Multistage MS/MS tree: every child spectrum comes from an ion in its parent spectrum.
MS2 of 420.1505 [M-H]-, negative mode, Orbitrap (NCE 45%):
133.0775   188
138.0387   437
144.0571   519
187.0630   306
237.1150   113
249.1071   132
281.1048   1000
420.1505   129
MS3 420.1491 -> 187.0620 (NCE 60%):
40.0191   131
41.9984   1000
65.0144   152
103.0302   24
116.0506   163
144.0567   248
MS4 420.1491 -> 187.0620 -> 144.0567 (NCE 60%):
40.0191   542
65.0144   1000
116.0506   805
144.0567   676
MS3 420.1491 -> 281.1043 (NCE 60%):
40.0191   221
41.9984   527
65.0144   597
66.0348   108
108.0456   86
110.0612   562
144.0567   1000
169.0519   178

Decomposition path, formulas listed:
C22H22N5O2S- -(C13H15NOS)-> C9H7N4O- -(CHNO)-> C8H6N3-
C22H22N5O2S- -(C7H9NS)-> C15H13N4O2-
FORMULA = C22H23N5O2S
SMILES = CSc1cccc(NC(=O)C2CCN(C(=O)c3cc(-c4ccncc4)n[nH]3)CC2)c1
NAME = N-[3-(METHYLSULFANYL)PHENYL]-1-[5-(PYRIDIN-4-YL)-1H-PYRAZOLE-3-CARBONYL]PIPERIDINE-4-CARBOXAMIDE
